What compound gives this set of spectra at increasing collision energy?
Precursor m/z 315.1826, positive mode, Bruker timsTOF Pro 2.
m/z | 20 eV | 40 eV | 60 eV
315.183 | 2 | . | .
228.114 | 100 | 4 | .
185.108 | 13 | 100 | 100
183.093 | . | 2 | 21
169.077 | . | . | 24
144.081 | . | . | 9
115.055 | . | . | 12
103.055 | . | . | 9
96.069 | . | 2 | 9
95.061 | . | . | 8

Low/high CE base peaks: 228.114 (C13H14N3O+) / 185.108 (C12H13N2+).
Q: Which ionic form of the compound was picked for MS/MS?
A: [M+H]+
Q: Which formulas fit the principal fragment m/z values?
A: 228.114 C13H14N3O+; 185.108 C12H13N2+; 183.093 C12H11N2+; 169.077 C11H9N2+
Q: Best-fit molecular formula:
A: C17H22N4O2
Q: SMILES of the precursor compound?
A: Cn1ccnc1CC(NC(=O)N1CCOCC1)c1ccccc1
Q: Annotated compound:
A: N-[2-(1-methyl-1H-imidazol-2-yl)-1-phenylethyl]morpholine-4-carboxamide
